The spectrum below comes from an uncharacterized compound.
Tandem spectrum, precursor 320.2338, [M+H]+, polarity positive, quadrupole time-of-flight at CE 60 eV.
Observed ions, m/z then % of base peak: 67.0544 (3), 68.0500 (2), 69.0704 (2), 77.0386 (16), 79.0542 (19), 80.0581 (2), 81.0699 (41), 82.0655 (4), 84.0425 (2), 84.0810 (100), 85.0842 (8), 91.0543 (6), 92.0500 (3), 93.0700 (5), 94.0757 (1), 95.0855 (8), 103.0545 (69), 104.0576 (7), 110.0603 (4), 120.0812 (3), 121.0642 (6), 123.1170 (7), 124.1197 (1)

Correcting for [M+H]+, the parent compound comes out at 320.2338 - 1.0073 = 319.2265 Da.
At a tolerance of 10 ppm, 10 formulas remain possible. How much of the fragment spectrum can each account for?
C11H29N9S -0.4 ppm, 60%
C18H29N3O2 +1.7 ppm, 91%
C11H26FN9O +6.5 ppm, 61%
C16H28F3N3 +9.4 ppm, 60%
C13H27F2N7 -9.6 ppm, 60%
Formula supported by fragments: C18H29N3O2, +1.7 ppm, RDBE 6.
The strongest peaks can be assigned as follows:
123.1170 C9H15+, loss of C9H15N3O2
121.0642 C8H9O+, loss of C10H21N3O
103.0545 C8H7+, loss of C10H23N3O2
95.0855 C7H11+, loss of C11H19N3O2
91.0543 C7H7+, loss of C11H23N3O2; benzyl/tropylium
84.0810 C5H10N+, loss of C13H20N2O2; tetrahydropyridinium (piperidine type)
81.0699 C6H9+, loss of C12H21N3O2
79.0542 C6H7+, loss of C12H23N3O2
77.0386 C6H5+, loss of C12H25N3O2; phenyl
Rough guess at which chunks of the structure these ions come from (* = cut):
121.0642 *C(CO)c1ccccc1
103.0545 *CC(*)c1ccccc1
91.0543 *C(*)c1ccccc1
79.0542 *c1ccccc1
The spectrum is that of 1-(2-hydroxy-1-phenylethyl)-3-(2,2,6,6-tetramethylpiperidin-4-yl)urea, C18H29N3O2, SMILES CC1(C)CC(NC(=O)NC(CO)c2ccccc2)CC(C)(C)N1.
